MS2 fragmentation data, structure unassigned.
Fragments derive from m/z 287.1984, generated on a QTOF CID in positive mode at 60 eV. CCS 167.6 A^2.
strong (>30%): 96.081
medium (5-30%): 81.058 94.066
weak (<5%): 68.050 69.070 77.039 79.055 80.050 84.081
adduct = [M+H]+
formula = C15H22N6
groups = tertiary amine; pyrrolidine; pyrazole
smiles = Cn1c(CN2CCCC2Cn2cccn2)nnc1C1CC1
